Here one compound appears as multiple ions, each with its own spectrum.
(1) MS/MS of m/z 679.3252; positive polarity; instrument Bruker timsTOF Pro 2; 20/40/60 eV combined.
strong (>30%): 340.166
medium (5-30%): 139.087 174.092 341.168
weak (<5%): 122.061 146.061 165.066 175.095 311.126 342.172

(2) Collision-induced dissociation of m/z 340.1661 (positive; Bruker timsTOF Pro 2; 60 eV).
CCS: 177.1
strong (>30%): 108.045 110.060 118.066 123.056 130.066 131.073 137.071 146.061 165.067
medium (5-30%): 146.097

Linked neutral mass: 339.1590 from 679.3252 as [2M+H]+; 339.1588 from 340.1661 as [M+H]+
Proposed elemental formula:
C19H21N3O3
Interpreted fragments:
from the [M+H]+ precursor, 146.061 C9H8NO+; 131.073 C9H9N+; 130.066 C9H8N+; 123.056 C6H7N2O+; 108.045 C6H6NO+
Suggested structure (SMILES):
CCOc1cccc2[nH]cc(CC(=O)NCc3ccncc3OC)c12
Chemical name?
2-(4-ethoxy-1H-indol-3-yl)-N-[(3-methoxypyridin-4-yl)methyl]acetamide
